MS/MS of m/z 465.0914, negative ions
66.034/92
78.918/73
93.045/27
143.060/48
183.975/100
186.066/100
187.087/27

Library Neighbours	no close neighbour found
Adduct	[M-H]-
Neutral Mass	466.1004
Formula	C23H23BrN4O2
Diagnostic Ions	78.918 = bromide
Smiles	Cc1cc(Br)ccc1NC(=O)C1CCN(C(=O)c2cccn2-c2cccnc2)CC1
Name	N-(4-BROMO-2-METHYLPHENYL)-1-[1-(PYRIDIN-3-YL)-1H-PYRROLE-2-CARBONYL]PIPERIDINE-4-CARBOXAMIDE
Instrument	Orbitrap ID-X
Collision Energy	NCE 45
